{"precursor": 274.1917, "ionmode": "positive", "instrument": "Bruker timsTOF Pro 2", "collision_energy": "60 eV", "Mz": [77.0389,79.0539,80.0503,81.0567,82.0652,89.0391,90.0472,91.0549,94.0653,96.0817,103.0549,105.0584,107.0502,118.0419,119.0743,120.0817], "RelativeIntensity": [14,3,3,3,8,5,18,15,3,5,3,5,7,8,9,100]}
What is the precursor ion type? [M+H]+. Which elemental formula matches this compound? C16H23N3O. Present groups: amide; tertiary amine; benzene ring; pyrrolidine. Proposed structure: CNC(=O)c1ccc(CN2CC3CCN(C)C3C2)cc1. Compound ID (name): rac-4-{[(3aR,6aR)-1-methyl-octahydropyrrolo[3,4-b]pyrrol-5-yl]methyl}-N-methylbenzamide.
